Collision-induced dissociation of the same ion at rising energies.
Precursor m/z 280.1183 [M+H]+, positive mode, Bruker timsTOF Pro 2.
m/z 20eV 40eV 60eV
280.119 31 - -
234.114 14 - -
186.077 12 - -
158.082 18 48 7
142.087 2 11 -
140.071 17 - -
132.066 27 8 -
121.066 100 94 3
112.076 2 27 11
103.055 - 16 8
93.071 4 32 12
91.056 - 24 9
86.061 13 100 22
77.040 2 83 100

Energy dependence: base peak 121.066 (C8H9O+) at low CE -> 77.040 (C6H5+) at high CE.
1. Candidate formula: C14H17NO5
2. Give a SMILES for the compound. C(=O)(O)C1CN(C(=O)C(C)Oc2ccccc2)CCO1
